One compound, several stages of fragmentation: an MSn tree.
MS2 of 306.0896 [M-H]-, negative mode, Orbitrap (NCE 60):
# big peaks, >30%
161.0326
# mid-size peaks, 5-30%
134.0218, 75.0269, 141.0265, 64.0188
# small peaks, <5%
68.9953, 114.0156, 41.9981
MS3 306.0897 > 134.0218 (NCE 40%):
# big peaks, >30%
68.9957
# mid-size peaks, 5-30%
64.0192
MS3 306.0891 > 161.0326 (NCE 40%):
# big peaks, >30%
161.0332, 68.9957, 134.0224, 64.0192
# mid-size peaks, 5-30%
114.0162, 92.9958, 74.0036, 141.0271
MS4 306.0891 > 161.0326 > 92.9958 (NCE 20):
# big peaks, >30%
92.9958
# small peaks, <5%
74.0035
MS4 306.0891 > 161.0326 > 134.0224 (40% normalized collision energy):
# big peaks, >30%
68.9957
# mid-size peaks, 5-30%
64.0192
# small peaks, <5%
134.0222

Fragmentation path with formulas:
C12H15F3N3OS- -(C6H11NOS)-> C6H4F3N2- -(CHN)-> C5H3F3N-
FORMULA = C12H16F3N3OS
SMILES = CC(C)SCCNC(=O)Nc1cc(C(F)(F)F)ccn1
NAME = 3-[2-(propan-2-ylsulfanyl)ethyl]-1-[4-(trifluoromethyl)pyridin-2-yl]urea
